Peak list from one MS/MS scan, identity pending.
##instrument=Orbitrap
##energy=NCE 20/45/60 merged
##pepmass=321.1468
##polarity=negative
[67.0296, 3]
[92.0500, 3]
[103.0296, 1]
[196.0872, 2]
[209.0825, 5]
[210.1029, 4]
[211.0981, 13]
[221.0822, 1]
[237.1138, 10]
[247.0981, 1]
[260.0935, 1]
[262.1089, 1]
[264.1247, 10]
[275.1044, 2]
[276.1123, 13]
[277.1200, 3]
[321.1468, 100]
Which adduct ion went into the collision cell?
[M-H]-
Determine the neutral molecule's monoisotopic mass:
322.1542
PRECURSOR_FORMULA:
C17H17N6O-
Composition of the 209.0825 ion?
C12H9N4-
Loss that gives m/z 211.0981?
C5H6N2O
What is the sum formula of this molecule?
C17H18N6O
Functional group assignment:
alcohol, aniline nitrogen, pyridine, pyrazole, pyrimidine
Give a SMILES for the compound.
OCCn1cc(Nc2nc(-c3cccnc3)nc3c2CCC3)cn1
